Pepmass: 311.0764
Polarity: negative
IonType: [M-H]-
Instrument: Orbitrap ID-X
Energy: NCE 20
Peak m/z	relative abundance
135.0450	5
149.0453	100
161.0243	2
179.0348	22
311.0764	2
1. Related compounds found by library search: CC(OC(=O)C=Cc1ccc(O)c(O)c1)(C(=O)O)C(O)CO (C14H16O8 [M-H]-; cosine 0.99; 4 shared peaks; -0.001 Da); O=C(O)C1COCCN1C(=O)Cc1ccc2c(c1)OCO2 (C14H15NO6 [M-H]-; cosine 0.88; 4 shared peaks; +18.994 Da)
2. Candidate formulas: C14H15F2N2O2P (-0.8 ppm), C14H16O8 (-2.7 ppm), C10H12F4N4O3 (-2.8 ppm), C9H13N8O3P (-3.7 ppm); 29 CHNOPSFCl formulas within 5 ppm
3. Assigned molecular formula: C14H16O8
4. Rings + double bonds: 7
5. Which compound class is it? Phenylpropanoids and polyketides > Cinnamic acids and derivatives > Hydroxycinnamic acids and derivatives
6. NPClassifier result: Shikimates and Phenylpropanoids > Phenylpropanoids (C6-C3)
7. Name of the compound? 4-[(E)-3-(3,4-dihydroxyphenyl)prop-2-enoyl]oxy-2,3-dihydroxy-2-methylbutanoic acid
8. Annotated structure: CC(O)(C(=O)O)C(O)COC(=O)C=Cc1ccc(O)c(O)c1
9. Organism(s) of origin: Bidens pilosa
